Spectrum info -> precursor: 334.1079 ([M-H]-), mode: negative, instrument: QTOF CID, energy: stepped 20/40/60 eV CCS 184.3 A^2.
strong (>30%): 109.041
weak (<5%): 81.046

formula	C15H18ClN5O2
precursor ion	C15H17ClN5O2-
smiles	O=C(c1cc(Cl)c[nH]1)N1CCN(Cc2noc(C3CC3)n2)CC1
